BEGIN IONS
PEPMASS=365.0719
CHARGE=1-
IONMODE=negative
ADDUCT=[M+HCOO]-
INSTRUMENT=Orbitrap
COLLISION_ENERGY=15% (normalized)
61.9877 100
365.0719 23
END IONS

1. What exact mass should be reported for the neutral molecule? 320.0750
2. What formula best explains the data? C16H17ClN2OS
